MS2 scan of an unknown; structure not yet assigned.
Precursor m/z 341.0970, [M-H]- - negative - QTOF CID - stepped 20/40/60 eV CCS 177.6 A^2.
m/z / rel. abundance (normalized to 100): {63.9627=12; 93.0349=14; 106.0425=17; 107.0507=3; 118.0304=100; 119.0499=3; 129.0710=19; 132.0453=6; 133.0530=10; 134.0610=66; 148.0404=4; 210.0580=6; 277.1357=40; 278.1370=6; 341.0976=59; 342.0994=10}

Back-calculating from [M-H]-, 341.0970 + 1.0073 yields a neutral mass of 342.1043 Da.
Candidates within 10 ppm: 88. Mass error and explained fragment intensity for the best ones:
C9H20FN6O3PS +1.0 ppm, 95%
C18H18N2O3S +1.4 ppm, 95%
C15H19FN2O4S -2.0 ppm, 95%
C12H19N6O2PS +4.4 ppm, 95%
Candidate C18H18N2O3S preferred (+1.4 ppm, RDBE 11); candidates such as C15H19FN2O4S achieve the same coverage only with more heteroatom kinds.
Identify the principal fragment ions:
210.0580 C10H12NO2S-, loss of C8H5NO
134.0610 C8H8NO-, loss of C10H9NO2S
133.0530 C8H7NO-, loss of C10H10NO2S
132.0453 C8H6NO-, loss of C10H11NO2S
129.0710 C10H9-, loss of C8H8N2O3S
118.0304 C7H4NO-, loss of C11H13NO2S
63.9627 O2S-, loss of C18H17N2O
Which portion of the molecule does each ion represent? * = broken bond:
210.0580 *S(=O)(=O)NC1c2ccccc2CC1C
134.0610 *Cc1noc2ccccc12
133.0530 *Cc1noc2ccccc12
132.0453 *Cc1noc2ccccc12
The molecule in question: 1-(1,2-benzoxazol-3-yl)-N-(2-methyl-2,3-dihydro-1H-inden-1-yl)methanesulfonamide (C18H18N2O3S), SMILES c1ccc2c(CS(=O)(=O)NC3c4ccccc4CC3C)noc2c1.
